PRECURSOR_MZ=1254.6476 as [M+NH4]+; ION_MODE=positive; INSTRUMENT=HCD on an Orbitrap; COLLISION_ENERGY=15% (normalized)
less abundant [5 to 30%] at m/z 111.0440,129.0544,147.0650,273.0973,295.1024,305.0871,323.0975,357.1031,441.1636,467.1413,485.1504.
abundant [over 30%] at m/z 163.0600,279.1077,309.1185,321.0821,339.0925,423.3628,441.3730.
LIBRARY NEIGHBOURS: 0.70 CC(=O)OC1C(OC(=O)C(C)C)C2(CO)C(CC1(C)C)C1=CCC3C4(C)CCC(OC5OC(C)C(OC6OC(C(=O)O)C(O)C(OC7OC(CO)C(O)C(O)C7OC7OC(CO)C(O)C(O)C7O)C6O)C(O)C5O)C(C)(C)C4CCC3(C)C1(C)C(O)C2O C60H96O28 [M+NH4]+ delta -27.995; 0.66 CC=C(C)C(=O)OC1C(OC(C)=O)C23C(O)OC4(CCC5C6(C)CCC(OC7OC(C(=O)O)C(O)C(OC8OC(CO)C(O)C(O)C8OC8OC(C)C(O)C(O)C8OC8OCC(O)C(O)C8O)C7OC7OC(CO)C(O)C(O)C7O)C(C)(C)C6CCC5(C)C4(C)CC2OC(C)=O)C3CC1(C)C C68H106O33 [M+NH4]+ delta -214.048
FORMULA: C59H96O27
PRECURSOR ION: C59H100NO27+
FRAGMENTS: 441.3730 C30H49O2+, 423.3628 C30H47O+, 321.0821 C12H17O10+, 309.1185 C12H21O9+, 279.1077 C11H19O8+
GROUPS: carboxylic acid, alcohol, glycoside
SMILES: CC1OC(OC2C(OC3C(O)C(C(=O)O)OC(OC4CCC5(C)C(CCC6(C)C5CCC57OCC8(CCC(C)(C)CC85)C(O)CC67C)C4(C)C)C3OC3OC(CO)C(OC4OCC(O)C(O)C4O)C(O)C3O)OC(CO)C(O)C2O)C(O)C(O)C1O
NAME: Primulic acid 2
